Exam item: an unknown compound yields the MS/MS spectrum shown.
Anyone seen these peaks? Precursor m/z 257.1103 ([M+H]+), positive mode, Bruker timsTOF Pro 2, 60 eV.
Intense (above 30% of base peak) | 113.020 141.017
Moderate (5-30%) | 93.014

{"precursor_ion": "C12H15F2N2O2+", "formula": "C12H14F2N2O2", "rdbe": "6", "groups": "amide, primary amine, benzene ring, morpholine, aryl fluoride", "smiles": "NCC1CN(C(=O)c2c(F)cccc2F)CCO1"}
